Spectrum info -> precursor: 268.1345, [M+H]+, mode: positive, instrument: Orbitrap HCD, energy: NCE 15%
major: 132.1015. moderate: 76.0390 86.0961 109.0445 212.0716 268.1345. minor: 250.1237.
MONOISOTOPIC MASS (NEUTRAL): 267.1271
Which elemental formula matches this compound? C14H18FNO3
Which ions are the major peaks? 212.0716 C10H11FNO3+; 132.1015 C6H14NO2+; 109.0445 C7H6F+; 86.0961 C5H12N+; 76.0390 C2H6NO2+
Are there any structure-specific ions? 109.0445 = fluorobenzyl
Double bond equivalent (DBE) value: 6
Any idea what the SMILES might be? CCC(C)N(CC(=O)O)C(=O)Cc1ccccc1F
